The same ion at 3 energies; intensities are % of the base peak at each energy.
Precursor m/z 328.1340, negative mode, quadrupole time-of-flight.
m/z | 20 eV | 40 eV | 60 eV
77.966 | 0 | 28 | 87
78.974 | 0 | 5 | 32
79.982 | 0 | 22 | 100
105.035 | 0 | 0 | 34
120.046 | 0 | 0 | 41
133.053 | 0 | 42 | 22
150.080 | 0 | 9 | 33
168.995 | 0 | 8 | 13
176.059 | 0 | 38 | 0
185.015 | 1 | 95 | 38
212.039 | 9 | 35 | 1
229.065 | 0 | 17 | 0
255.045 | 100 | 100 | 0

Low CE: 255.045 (C10H11N2O4S-) most intense. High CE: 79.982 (H2NO2S-) most intense.
adduct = [M-H]-
formula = C14H23N3O4S
smiles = c1cc(CCNC(=O)NC(C)(C)C)cc(S(N)(=O)=O)c1OC
